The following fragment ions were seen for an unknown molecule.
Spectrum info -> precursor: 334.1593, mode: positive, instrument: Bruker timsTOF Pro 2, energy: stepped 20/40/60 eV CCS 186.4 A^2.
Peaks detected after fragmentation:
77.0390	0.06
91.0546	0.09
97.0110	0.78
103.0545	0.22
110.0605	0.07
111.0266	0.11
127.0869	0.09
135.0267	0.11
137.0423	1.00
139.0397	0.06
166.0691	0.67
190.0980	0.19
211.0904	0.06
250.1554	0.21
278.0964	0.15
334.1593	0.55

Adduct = [M+H]+
Formula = C17H23N3O2S
Smiles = CC(C)(C)c1cc(NC(=O)CN2CCCC2c2cccs2)on1
Name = N-(3-tert-butyl-1,2-oxazol-5-yl)-2-[2-(thiophen-2-yl)pyrrolidin-1-yl]acetamide
